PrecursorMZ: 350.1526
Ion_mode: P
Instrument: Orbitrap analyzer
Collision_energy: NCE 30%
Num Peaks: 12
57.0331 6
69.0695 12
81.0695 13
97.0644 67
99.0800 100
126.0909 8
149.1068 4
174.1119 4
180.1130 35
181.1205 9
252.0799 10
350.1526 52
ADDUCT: [M+H]+
FORMULA: C17H23N3O3S
SMILES: Cc1ccc(C)c(S(=O)(=O)Nc2cnn(CC3CCOCC3)c2)c1
